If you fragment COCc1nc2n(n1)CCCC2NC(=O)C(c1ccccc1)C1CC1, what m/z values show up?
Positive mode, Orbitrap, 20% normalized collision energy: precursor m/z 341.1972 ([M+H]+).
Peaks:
BEGIN PEAKS
341.196	999 <C19H25N4O2+>
171.055	907
183.124	655 <C8H15N4O+>
131.085	361 <C10H11+>
166.097	342 <C8H12N3O+>
142.122	285
309.171	269 <C18H21N4O+>
281.177	240 <C17H21N4+>
200.082	216 <C11H10N3O+>
264.149	203
282.079	143
209.104	62 <C9H13N4O2+>
END PEAKS
